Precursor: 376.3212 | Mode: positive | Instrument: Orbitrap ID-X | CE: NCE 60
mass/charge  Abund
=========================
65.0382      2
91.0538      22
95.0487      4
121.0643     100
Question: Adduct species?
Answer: [M+H]+
Question: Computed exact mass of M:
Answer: 375.3137
Question: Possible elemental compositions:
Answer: C24H41NO2 (+0.5 ppm), C17H41N7S (-1.3 ppm), C19H42ClN5 (+2.8 ppm); 5 CHNOPSFCl formulas within 5 ppm
Question: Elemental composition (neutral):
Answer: C24H41NO2
Question: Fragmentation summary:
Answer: 121.0643 C8H9O+, 95.0487 C6H7O+, 91.0538 C7H7+
Question: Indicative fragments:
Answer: 91.0538 = benzyl/tropylium
Question: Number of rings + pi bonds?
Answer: 5
Question: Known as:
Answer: N-(3-Methoxybenzyl)palmitamide
Question: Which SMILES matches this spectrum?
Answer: CCCCCCCCCCCCCCCC(=O)NCc1cccc(OC)c1
Question: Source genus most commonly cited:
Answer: Lepidium
